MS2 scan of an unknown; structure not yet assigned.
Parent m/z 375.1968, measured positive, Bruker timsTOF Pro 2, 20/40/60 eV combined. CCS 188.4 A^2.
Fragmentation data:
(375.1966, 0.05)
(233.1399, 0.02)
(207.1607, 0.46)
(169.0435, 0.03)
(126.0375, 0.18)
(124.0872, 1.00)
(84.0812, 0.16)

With [M+H]+ as the ion type, we get M = 375.1968 - 1.0073 = 374.1895.
Taking C18H26N6OS from the 69 candidates at 10 ppm (+1.7 ppm error, RDBE 9).
Diagnostic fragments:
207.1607 C11H19N4+, loss of C7H8N2OS
126.0375 C6H8NS+, loss of C12H19N5O
124.0872 C6H10N3+, loss of C12H17N3OS
84.0812 C5H10N+, loss of C13H17N5OS; tetrahydropyridinium (piperidine type)
Taken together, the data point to n1cc(C)sc1C(C)NC(=O)N1CCCCC1c1nnc2n1CCCC2 (C18H26N6OS).
Stereo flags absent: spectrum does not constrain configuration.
